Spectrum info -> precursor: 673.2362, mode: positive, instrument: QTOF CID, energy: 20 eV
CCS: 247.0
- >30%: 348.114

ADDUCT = [2M+Na]+
NEUTRAL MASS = 325.1238
FORMULA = C15H17F2N3O3
RDBE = 8
